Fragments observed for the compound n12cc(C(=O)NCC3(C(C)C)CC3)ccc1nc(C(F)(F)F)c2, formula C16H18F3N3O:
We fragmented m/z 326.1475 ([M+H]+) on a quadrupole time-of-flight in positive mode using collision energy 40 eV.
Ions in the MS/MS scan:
**BIG PEAKS (above 30% of base peak)** 230.0544 / 210.0478
**MID-SIZE PEAKS (5-30%)** 326.1488 / 242.0544 / 186.0402 / 185.0330 / 215.0432 / 167.0421 / 254.0539 / 222.0482 / 241.0464
**SMALL PEAKS (below 5%)** 195.0371
